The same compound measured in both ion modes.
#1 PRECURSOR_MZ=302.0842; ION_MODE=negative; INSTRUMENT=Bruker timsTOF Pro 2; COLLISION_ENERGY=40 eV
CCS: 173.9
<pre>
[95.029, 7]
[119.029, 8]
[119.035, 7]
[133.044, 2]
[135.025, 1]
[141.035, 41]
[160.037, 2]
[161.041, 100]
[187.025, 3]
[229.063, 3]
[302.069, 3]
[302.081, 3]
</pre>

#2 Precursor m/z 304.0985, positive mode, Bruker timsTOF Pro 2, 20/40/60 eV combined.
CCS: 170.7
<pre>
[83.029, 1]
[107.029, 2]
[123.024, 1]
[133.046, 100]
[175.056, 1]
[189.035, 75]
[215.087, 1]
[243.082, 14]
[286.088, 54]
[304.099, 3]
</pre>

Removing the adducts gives 303.0915 from 302.0842 as [M-H]-; 303.0912 from 304.0985 as [M+H]+.
Q: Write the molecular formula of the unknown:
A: C16H14FNO4
Q: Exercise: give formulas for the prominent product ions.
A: from the [M-H]- precursor, 161.041 C10H6FO-; 141.035 C10H5O-; 95.029 C6H4F-
Q: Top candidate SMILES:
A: O=C(NCC1(C(=O)O)CC1)c1ccc(-c2ccc(F)cc2)o1
